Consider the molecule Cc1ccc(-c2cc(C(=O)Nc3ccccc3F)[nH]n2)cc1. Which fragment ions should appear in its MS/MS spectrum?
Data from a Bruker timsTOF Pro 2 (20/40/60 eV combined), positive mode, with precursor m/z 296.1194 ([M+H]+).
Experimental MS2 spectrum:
77.0388 4 C6H5+
91.0548 4
103.0549 13
127.0549 3
128.0616 6
129.0691 4
130.0659 27
157.0767 3
185.0715 100 C11H9N2O+
Ion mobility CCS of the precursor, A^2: 170.9
